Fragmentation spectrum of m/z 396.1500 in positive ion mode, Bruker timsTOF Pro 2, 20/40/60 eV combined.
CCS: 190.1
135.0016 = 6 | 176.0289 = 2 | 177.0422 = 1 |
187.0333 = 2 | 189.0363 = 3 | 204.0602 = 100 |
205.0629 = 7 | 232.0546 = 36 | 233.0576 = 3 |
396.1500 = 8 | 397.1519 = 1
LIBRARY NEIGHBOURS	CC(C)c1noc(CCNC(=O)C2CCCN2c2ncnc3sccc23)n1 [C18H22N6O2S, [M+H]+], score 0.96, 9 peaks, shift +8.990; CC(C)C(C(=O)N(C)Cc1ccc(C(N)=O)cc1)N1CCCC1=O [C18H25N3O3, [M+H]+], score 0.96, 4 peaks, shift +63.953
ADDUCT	[M+H]+
FORMULA	C20H21N5O2S
FRAGMENTS	232.0546 C11H10N3OS+; 204.0602 C10H10N3S+; 135.0016 C6H3N2S+
SMILES	CC(=O)Nc1ccc(C)c(NC(=O)C2CCCN2c2ncnc3sccc23)c1
NAME	N-(5-acetamido-2-methylphenyl)-1-{thieno[2,3-d]pyrimidin-4-yl}pyrrolidine-2-carboxamide
